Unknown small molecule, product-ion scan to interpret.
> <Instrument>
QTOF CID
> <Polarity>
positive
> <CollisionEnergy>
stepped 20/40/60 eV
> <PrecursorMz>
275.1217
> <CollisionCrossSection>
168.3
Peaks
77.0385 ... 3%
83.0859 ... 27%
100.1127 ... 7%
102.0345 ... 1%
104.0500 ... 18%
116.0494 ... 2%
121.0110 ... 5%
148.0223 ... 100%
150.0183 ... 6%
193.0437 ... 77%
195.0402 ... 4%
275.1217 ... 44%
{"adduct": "[M+H]+", "precursor_ion": "C15H19N2OS+", "diagnostic_ions": "77.0385 = phenyl", "formula": "C15H18N2OS", "smiles": "N#Cc1cccc(SCC(=O)NC2CCCCC2)c1"}
